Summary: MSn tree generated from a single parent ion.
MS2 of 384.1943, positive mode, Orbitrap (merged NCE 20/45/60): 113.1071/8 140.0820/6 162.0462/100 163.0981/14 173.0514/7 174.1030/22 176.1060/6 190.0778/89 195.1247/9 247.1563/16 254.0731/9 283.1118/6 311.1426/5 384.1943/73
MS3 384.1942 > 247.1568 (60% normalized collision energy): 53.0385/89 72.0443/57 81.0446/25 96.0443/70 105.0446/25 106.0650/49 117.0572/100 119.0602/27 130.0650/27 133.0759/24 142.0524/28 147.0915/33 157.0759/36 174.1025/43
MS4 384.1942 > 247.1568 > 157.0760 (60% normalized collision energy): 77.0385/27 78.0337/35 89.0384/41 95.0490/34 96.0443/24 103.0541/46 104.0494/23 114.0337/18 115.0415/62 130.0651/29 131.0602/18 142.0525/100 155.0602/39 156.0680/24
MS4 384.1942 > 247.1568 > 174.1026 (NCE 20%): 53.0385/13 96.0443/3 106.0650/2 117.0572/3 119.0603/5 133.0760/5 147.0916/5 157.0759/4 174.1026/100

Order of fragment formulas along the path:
C19H23FN7O+ -(C6H4FN3)-> C13H19N4O+ -(C3H10N2O)-> C10H9N2+
C19H23FN7O+ -(C6H4FN3)-> C13H19N4O+ -(C3H7NO)-> C10H12N3+
{"adduct": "[M+H]+", "formula": "C19H22FN7O", "smiles": "Cc1nc(C(=O)N(C)C)nc(N2CCC(Nc3ncc(C#N)cc3F)C2)c1C"}
